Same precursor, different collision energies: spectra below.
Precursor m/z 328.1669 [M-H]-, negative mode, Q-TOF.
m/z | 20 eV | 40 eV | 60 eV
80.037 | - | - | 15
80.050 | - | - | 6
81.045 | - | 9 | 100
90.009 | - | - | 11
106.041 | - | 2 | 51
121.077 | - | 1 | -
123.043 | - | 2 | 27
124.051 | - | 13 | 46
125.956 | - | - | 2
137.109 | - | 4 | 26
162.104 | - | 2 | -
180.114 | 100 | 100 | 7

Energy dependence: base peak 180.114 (C9H14N3O-) at low CE -> 81.045 (C4H5N2-) at high CE.
For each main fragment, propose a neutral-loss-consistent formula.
180.114 C9H14N3O-; 137.109 C8H13N2-; 124.051 C5H6N3O-; 106.041 C5H4N3-; 81.045 C4H5N2-
Identify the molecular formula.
C18H23N3O3
SMILES:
c1(C)c(C(=O)NCC(C(=O)O)c2ccccc2)cnn1C(C)(C)C
